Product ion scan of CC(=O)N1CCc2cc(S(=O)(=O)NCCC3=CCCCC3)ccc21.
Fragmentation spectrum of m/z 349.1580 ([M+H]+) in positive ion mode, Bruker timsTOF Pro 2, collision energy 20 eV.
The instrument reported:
109.102, 6; 124.112, 4; 160.076, 6; 176.071, 3; 224.038, 100; 226.034, 6; 253.065, 18; 349.159, 13
Ion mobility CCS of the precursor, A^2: 183.8
